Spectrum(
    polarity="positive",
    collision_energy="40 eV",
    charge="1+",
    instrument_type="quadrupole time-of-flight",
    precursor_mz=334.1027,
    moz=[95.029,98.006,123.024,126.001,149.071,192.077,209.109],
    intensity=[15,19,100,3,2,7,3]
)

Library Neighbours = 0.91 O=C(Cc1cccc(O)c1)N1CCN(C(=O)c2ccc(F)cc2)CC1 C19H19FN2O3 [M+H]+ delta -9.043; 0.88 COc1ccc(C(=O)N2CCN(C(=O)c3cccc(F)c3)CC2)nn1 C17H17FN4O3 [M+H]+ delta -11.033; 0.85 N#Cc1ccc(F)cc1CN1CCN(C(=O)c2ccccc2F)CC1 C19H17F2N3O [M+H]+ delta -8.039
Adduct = [M+H]+
Candidate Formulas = C11H19F3NO5P (+0.4 ppm), C16H16FN3O2S (+2.1 ppm), C12H25Cl2NO3S (+6.6 ppm); 71 CHNOPSFCl formulas within 10 ppm
Formula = C16H16FN3O2S
Fragments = 123.024 C7H4FO+, 98.006 C4H4NS+, 95.029 C6H4F+
Smiles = O=C(Cc1cscn1)N1CCN(C(=O)c2ccc(F)cc2)CC1
